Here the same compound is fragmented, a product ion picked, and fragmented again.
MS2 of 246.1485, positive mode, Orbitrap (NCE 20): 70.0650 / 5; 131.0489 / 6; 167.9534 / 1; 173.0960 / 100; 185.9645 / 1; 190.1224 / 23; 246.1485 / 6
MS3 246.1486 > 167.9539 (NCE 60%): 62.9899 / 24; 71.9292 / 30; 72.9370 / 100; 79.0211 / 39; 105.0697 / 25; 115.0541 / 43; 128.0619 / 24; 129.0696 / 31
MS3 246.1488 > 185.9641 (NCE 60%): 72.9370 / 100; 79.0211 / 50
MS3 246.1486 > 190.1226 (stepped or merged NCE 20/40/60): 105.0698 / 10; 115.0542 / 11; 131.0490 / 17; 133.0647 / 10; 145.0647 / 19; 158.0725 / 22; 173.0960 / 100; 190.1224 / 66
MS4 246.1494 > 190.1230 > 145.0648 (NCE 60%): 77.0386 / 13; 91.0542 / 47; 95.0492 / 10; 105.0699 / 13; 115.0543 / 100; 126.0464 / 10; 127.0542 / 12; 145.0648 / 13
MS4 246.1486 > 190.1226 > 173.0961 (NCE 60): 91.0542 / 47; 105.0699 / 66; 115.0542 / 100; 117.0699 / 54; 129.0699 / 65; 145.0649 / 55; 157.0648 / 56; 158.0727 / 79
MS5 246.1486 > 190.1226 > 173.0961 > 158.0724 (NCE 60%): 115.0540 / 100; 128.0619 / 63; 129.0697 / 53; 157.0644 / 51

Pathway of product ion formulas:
C15H20NO2+ -(C3H4O)-> C12H16NO+ -(C2H7N)-> C10H9O+
C15H20NO2+ -(C3H4O)-> C12H16NO+ -(H3N)-> C12H13O+ -(CH3)-> C11H10O+
{"adduct": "[M+H]+", "formula": "C15H19NO2", "class": "Organoheterocyclic compounds / Coumarans", "smiles": "CCC(=O)NCC1CC1c1cccc2c1CCO2", "name": "Tasimelteon"}
